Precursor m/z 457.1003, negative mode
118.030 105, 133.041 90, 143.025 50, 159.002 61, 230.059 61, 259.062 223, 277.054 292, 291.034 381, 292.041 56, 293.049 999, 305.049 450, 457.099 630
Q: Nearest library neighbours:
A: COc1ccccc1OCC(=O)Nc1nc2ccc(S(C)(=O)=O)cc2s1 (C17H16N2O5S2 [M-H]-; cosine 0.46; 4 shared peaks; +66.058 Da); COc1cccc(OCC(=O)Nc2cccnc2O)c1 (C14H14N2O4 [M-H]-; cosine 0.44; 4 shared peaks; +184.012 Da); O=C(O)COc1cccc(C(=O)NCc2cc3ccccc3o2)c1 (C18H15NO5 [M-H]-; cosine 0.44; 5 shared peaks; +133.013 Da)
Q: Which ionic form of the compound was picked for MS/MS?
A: [M-H]-
Q: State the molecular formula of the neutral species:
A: C21H22N4O4S2
Q: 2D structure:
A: n1csc2ccc(Nc3ncnc4cc(OCCO)c(S(=O)(=O)C(C)(C)C)cc34)cc12
Q: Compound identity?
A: RIP2 kinase inhibitor 1
Q: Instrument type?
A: Orbitrap ID-X, MSn scans merged into one pseudo-MS2
Q: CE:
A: NCE 20/40/45/60 merged
